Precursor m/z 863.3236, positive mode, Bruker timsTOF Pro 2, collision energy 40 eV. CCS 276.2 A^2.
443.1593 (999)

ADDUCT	[2M+Na]+
FORMULA	C24H24N2O5
